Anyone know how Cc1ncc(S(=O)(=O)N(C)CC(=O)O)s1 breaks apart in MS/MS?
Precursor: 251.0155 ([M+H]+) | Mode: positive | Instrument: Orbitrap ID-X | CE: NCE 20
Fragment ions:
#m/z;intensidad;asignación
44.0495;4;C2H6N+
100.0215;6;C4H6NS+
124.0063;2;C2H6NO3S+
161.9679;7;C4H4NO2S2+
205.0101;11;C6H9N2O2S2+
251.0155;100;C7H11N2O4S2+
